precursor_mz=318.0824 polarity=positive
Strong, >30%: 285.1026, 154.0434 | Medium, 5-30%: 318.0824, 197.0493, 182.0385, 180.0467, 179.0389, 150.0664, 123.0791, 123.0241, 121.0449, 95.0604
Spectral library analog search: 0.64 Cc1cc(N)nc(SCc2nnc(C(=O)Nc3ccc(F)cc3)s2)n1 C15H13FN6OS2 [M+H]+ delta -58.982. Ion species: [M+H]+. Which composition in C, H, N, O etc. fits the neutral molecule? C14H12FN5OS. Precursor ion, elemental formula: C14H13FN5OS+. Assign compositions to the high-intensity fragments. 179.0389 C7H7N4S+, 154.0434 C6H8N3S+, 95.0604 C5H7N2+. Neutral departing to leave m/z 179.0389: C7H6FNO. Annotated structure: Cc1cc(N)nc(SCc2nnc(-c3ccc(F)cc3)o2)n1. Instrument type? Orbitrap ID-X. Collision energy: 30% (normalized).
